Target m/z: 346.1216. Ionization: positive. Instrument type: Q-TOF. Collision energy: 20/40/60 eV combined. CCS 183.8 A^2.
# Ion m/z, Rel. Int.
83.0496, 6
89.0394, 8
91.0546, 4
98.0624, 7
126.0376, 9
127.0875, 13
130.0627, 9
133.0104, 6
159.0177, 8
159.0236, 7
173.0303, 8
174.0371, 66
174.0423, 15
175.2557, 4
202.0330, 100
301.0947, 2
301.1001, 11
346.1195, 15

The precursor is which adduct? [M+H]+. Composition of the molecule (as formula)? C17H19N3O3S. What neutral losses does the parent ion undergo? CH3NO (formamide (or NH3 + CO)) to 301.1001. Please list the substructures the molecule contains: amide, alcohol, benzene ring, piperidine, thiazole. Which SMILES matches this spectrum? c1cc(C(=O)N2CCCC(O)(C(N)=O)C2)cc(-c2csc(C)n2)c1. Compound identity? 3-hydroxy-1-[3-(2-methyl-1,3-thiazol-4-yl)benzoyl]piperidine-3-carboxamide.
